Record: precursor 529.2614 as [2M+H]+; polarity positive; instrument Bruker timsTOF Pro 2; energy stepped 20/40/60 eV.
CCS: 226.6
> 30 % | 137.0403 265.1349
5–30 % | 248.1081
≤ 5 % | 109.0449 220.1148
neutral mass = 264.1274
formula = C14H17FN2O2
precursor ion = C28H35F2N4O4+
fragments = 265.1349 C14H18FN2O2+; 248.1081 C14H15FNO2+
smiles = Cc1cc(F)cc(C(=O)N2CC(C)C(C(N)=O)C2)c1
